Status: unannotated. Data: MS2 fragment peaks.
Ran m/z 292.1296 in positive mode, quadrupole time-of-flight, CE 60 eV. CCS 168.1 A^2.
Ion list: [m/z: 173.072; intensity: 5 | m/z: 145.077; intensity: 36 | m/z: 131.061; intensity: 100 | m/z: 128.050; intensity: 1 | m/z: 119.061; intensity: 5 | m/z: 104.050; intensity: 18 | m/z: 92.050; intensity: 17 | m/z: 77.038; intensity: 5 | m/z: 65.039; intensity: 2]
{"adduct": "[M+H]+", "formula": "C14H17N3O4", "smiles": "CC(O)(CNC(=O)CCc1nc2ccccc2[nH]1)C(=O)O", "name": "3-[3-(1H-1,3-benzodiazol-2-yl)propanamido]-2-hydroxy-2-methylpropanoic acid"}
